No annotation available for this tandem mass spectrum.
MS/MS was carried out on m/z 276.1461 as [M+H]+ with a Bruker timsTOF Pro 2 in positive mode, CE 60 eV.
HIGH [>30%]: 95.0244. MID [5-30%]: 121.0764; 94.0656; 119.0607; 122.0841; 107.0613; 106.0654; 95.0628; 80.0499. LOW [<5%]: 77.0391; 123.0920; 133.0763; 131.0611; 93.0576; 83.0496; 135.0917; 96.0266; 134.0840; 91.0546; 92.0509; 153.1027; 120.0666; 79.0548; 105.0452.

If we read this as [M+H]+, the neutral should be 276.1461 - 1.0073 = 275.1388 Da.
11 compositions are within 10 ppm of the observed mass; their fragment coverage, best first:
C13H17N5O2 +2.2 ppm, 90%
C11H22N3O3P -3.8 ppm, 84%
C10H18FN5O3 -2.0 ppm, 81%
C8H18ClN9 +5.3 ppm, 77%
C10H21ClF3N3 +4.4 ppm, 44%
Note: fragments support C13H17N5O2 best. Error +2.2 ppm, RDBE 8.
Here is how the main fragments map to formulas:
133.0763 C8H9N2+, loss of C5H9N3O2
123.0920 C7H11N2+, loss of C6H7N3O2
122.0841 C7H10N2+, loss of C6H8N3O2
121.0764 C7H9N2+, loss of C6H9N3O2
119.0607 C7H7N2+, loss of C6H11N3O2
107.0613 C6H7N2+, loss of C7H11N3O2
106.0654 C7H8N+, loss of C6H10N4O2
95.0244 C4H3N2O+, loss of C9H15N3O
80.0499 C5H6N+, loss of C8H12N4O2
Record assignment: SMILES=C1(CNC(=O)c2cc[nH]n2)CCOC1c1ccnn1C; formula=C13H17N5O2
